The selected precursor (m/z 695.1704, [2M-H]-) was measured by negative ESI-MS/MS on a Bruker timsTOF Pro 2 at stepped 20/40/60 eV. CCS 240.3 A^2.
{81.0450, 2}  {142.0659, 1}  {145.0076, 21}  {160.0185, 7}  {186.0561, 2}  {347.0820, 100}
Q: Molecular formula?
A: C15H16N4O4S
Q: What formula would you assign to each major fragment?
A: 347.0820 C15H15N4O4S-, 160.0185 C4H6N3O2S-, 145.0076 C4H5N2O2S-
Q: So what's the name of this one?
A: (2S)-3-(1H-indol-3-yl)-2-(1-methyl-1H-pyrazole-5-sulfonamido)propanoic acid
Q: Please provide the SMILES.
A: Cn1nccc1S(=O)(=O)NC(Cc1c[nH]c2ccccc12)C(=O)O
